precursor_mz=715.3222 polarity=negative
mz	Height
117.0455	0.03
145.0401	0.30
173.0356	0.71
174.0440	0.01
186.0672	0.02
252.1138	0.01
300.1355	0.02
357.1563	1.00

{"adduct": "[2M-H]-", "formula": "C18H22N4O4", "smiles": "CNC(=O)C12CCOCC1CN(C(=O)Cn1c(=O)[nH]c3ccccc31)C2", "instrument": "Bruker timsTOF Pro 2", "collision_energy": "60 eV", "ccs": "249.8"}
